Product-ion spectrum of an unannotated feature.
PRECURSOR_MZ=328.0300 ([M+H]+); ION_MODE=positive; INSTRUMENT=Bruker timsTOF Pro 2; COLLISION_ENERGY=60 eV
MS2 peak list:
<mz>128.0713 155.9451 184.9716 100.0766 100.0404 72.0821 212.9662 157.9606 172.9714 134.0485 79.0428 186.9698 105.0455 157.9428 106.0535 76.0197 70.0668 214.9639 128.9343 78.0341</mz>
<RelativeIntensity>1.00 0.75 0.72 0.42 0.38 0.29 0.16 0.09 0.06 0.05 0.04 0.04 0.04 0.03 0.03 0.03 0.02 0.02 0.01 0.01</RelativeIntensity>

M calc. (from [M+H]+): 328.0300 - 1.0073 = 327.0227 Da
Elemental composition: C12H14BrN3O3, +2.7 ppm, RDBE 7.
Reading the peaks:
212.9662 C7H6BrN2O+, loss of C5H9NO2
184.9716 C6H6BrN2+, loss of C6H9NO3
172.9714 C5H6BrN2+, loss of C7H9NO3
157.9606 C5H5BrN+, loss of C7H10N2O3
155.9451 C5H3BrN+, loss of C7H12N2O3
128.0713 C6H10NO2+, loss of C6H5BrN2O
100.0766 C5H10NO+, loss of C7H5BrN2O2
100.0404 C4H6NO2+, loss of C8H9BrN2O
72.0821 C4H10N+, loss of C8H5BrN2O3
The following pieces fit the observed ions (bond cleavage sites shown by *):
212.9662 *CC(=O)Nc1ccc(Br)cn1
172.9714 *Nc1ccc(Br)cn1
157.9606 *c1ccc(Br)cn1
155.9451 *c1ccc(Br)cn1
Compound: CN(CC(=O)Nc1ccc(Br)cn1)C1CCOC1=O; Formula: C12H14BrN3O3
